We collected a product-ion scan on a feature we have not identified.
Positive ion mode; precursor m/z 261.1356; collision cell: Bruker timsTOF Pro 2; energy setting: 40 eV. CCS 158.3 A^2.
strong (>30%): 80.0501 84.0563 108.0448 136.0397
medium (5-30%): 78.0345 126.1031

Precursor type [M+H]+; M(neutral) = 261.1356 - 1.0073 = 260.1283 Da.
Mass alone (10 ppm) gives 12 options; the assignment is C13H16N4O2, error +3.8 ppm, RDBE 8.
Subformula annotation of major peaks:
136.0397 C7H6NO2+, loss of C6H11N3
108.0448 C6H6NO+, loss of C7H11N3O
84.0563 C3H6N3+, loss of C10H11NO2
80.0501 C5H6N+, loss of C8H11N3O2
78.0345 C5H4N+, loss of C8H13N3O2
Proposed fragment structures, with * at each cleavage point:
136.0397 *C(=O)Cn1ccccc1=O
108.0448 *Cn1ccccc1=O
84.0563 *Nc1ccnn1*
Identified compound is 2-(2-oxo-1,2-dihydropyridin-1-yl)-N-[1-(propan-2-yl)-1H-pyrazol-5-yl]acetamide; C13H16N4O2; CC(C)n1nccc1NC(=O)Cn1ccccc1=O
